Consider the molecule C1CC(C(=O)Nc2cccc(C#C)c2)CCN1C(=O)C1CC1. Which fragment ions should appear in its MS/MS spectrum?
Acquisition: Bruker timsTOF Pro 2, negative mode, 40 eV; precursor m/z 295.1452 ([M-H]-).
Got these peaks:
116.0507:100 84.0460:17 150.0923:7 152.1078:6 227.1192:4 295.1454:3 178.0874:3 142.0290:2
CCS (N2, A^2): 180.5
